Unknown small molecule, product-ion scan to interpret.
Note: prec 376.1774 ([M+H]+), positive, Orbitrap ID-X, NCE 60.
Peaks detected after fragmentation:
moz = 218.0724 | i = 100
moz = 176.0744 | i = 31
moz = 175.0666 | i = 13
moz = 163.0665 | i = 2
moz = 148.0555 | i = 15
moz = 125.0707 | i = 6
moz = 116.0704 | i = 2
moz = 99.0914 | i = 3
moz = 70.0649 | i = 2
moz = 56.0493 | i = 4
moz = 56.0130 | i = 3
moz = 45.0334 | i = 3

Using [M+H]+, the arithmetic 376.1774 - 1.0073 gives 375.1701 Da for M.
Of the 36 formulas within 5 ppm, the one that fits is C18H22FN5O3 (-1.5 ppm, RDBE 10).
Product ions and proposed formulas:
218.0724 C11H9FN3O+, loss of C7H14N2O2
176.0744 C10H9FN2+, loss of C8H14N3O3
175.0666 C10H8FN2+, loss of C8H15N3O3
125.0707 C6H9N2O+, loss of C12H14FN3O2
56.0493 C3H6N+, loss of C15H17FN4O3
Solution: N-{[3-fluoro-4-(1H-imidazol-1-yl)phenyl]methyl}-4-(2-methoxyacetyl)piperazine-1-carboxamide (C18H22FN5O3), SMILES COCC(=O)N1CCN(C(=O)NCc2ccc(-n3ccnc3)c(F)c2)CC1.
